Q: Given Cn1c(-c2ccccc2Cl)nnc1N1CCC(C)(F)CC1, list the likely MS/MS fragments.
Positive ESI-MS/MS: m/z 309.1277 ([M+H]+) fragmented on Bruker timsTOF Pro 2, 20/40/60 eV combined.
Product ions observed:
137.0030 (4),
138.0108 (4),
151.0072 (2),
152.0252 (4),
165.0313 (4),
192.0327 (12),
221.0598 (100),
289.1218 (27),
309.1285 (53)
